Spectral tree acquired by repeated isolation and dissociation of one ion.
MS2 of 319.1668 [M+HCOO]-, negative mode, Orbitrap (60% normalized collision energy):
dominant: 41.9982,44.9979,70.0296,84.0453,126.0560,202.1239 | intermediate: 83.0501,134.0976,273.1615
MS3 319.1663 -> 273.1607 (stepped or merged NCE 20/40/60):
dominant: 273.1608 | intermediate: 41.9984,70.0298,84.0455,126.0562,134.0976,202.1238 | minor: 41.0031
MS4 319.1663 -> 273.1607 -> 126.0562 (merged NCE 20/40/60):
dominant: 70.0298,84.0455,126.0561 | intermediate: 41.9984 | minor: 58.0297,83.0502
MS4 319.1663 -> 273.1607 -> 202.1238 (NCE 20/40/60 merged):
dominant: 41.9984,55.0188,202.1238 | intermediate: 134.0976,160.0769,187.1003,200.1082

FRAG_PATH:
C17H23N2O4- -(CH2O2)-> C16H21N2O2- -(C10H13N)-> C6H8NO2-
C17H23N2O4- -(CH2O2)-> C16H21N2O2- -(C3H5NO)-> C13H16NO-
{"formula": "C16H22N2O2", "smiles": "CCc1cc(NC(=O)C2(C)CCC(=O)NC2)ccc1C"}
